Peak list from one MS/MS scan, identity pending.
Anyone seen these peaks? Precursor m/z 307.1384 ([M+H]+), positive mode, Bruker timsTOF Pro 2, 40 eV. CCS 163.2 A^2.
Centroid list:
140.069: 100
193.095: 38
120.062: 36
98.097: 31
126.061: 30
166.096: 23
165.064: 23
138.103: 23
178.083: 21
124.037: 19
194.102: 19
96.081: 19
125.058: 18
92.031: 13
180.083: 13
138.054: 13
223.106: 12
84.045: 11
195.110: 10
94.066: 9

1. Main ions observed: 193.095 C8H12F3N2+, 178.083 C8H11F3N+, 166.096 C8H12N3O+, 165.064 C6H8F3N2+, 140.069 C5H9F3N+, 138.103 C7H12N3+, 120.062 C5H8F2N+, 98.097 C6H12N+
2. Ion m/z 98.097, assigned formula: C6H12N+
3. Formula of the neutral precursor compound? C12H17F3N4O2
4. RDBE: 5
5. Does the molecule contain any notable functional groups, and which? amide, tertiary amine, piperazine, trifluoromethyl
6. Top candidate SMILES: Cc1nc(C(=O)N2CC(C)N(CC(F)(F)F)C(C)C2)no1
